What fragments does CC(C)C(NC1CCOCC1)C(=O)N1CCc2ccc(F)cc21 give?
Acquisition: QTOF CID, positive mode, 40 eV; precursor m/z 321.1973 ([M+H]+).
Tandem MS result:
peak_list <- data.frame(m_z = c(67.0543, 72.0810, 84.0808, 85.0646, 86.0964, 112.1125, 150.0720, 156.1387),
  intensity = c(6, 10, 7, 5, 8, 100, 10, 87),
  ion = c("C5H7+", "C4H10N+", "C5H10N+", "C5H9O+", "C5H12N+", "C7H14N+", "C9H9FN+", "C9H18NO+"))
CCS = 179.8
